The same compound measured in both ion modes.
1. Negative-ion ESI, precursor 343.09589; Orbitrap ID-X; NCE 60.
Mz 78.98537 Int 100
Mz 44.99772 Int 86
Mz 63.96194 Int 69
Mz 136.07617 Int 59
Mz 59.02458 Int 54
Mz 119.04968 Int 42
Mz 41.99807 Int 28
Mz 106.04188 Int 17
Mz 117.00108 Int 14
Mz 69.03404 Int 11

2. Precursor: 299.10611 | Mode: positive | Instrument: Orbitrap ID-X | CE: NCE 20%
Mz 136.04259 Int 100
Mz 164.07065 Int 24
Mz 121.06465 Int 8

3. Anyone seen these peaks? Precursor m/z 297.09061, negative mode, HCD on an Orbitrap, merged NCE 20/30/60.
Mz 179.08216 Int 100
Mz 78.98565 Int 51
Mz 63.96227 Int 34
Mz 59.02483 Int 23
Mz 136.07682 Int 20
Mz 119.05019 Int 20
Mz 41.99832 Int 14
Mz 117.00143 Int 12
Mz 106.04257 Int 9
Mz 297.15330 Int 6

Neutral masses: 298.0977 from 343.09589 as [M+HCOO]-; 298.0988 from 299.10611 as [M+H]+; 298.0979 from 297.09061 as [M-H]-.
Provide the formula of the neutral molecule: C13H18N2O4S. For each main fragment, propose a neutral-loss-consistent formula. from the [M+H]+ precursor, 164.07065 C9H10NO2+; 136.04259 C4H10NO2S+; 121.06465 C8H9O+. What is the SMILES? O=C(NCCc1ccc(O)cc1)NC1CCS(=O)(=O)C1.
